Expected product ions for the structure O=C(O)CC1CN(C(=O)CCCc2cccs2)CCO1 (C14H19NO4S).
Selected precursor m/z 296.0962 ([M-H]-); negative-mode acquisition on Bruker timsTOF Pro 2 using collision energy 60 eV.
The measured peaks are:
LARGE (above 30% of base peak): m/z 96.003; 97.011
MEDIUM (5-30%): m/z 125.042
SMALL (below 5%): m/z 149.006; 169.031
Collision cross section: 170.1
